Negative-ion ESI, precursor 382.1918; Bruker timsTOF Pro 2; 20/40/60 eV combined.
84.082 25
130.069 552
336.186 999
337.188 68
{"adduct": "[M+HCOO]-", "candidate_formulas": "C16H27N5OS (-0.1 ppm), C13H25F6N3 (-5.0 ppm), C12H27N5O6 (-7.5 ppm), C18H25F2N3O (-8.8 ppm); 22 CHNOPSFCl formulas within 10 ppm", "formula": "C16H27N5OS", "fragments": "336.186 C16H26N5OS-, 130.069 C6H12NS-", "neutral_losses": "CH2O2 (formic acid from the adduct) to 336.186", "smiles": "CC(C)c1nc2n(n1)CC(NC(=O)N1CCSCCC1C)CC2", "name": "5-methyl-N-[2-(propan-2-yl)-5H,6H,7H,8H-[1,2,4]triazolo[1,5-a]pyridin-6-yl]-1,4-thiazepane-4-carboxamide"}
